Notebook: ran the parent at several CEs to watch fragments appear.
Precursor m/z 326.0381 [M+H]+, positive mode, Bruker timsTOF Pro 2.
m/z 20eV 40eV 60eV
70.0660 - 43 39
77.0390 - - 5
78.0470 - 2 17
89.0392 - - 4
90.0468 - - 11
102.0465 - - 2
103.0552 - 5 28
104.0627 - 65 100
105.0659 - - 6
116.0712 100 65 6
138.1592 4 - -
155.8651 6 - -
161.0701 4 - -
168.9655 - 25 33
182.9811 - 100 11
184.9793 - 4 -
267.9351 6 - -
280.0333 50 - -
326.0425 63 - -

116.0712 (C5H10NO2+) is most intense at low collision energy but is overtaken by 104.0627 (C8H8+) at high collision energy.
Fragments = 280.0333 C13H15BrNO+, 182.9811 C8H8Br+, 168.9655 C7H6Br+, 116.0712 C5H10NO2+, 104.0627 C8H8+, 103.0552 C8H7+, 90.0468 C7H6+, 78.0470 C6H6+
Formula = C14H16BrNO3
Smiles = O=C(O)C1CCCN1C(=O)CCc1cccc(Br)c1
